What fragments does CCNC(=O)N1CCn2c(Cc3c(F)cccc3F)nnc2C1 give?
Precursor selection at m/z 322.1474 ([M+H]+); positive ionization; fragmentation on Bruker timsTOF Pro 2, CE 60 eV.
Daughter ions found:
82.0405 = 2 C3H4N3+ / 127.0362 = 100 C7H5F2+ / 133.0455 = 2 / 154.0469 = 9 / 208.0690 = 3 C10H8F2N3+
